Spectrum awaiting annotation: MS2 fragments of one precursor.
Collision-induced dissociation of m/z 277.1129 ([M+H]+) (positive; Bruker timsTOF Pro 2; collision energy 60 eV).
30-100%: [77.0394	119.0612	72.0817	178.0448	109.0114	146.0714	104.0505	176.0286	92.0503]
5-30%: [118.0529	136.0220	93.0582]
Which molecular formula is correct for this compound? C13H16N4OS. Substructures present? amide; thioether; benzene ring. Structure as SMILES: n1(-c2ccccc2)cnc(SC(C)C(=O)N(C)C)n1.
